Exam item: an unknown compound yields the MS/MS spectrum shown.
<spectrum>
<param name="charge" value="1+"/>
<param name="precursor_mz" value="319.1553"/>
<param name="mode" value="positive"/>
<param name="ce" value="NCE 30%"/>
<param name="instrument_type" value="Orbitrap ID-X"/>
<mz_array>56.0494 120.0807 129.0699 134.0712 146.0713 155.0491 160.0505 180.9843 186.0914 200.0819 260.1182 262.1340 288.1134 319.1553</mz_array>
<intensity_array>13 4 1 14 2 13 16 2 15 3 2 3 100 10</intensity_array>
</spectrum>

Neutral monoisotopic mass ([M+H]+): 319.1553 - 1.0073 = 318.1480 Da
Q: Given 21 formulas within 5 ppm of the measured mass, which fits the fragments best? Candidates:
C19H18N4O -0.1 ppm, 99%
C11H19F5N4O +0.4 ppm, 63%
C11H20ClFN8 -1.0 ppm, 95%
C9H16F2N10O +1.1 ppm, 90%
C8H23FN6O4S -1.7 ppm, 63%
m/z 260.1182 unexplained by C11H20ClFN8; explained by C19H18N4O as C17H14N3+.
Formula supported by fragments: C19H18N4O, -0.1 ppm, RDBE 13.
Can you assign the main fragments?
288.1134 C18H14N3O+, loss of methylamine (CH5N)
186.0914 C12H12NO+, loss of C7H7N3
155.0491 C11H7O+, loss of C8H12N4
134.0712 C7H8N3+, loss of C12H11NO
56.0494 C3H6N+, loss of C16H13N3O
Substructures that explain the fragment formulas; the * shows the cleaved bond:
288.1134 *C(=O)C1=C(C)Nc2nc3ccccc3n2C1c1ccccc1
186.0914 *C(C)=C(C(=O)NC)C(*)c1ccccc1
134.0712 *Nc1nc2ccccc2n1*
What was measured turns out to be C(=O)(NC)C1=C(C)Nc2nc3ccccc3n2C1c1ccccc1, i.e. C19H18N4O.
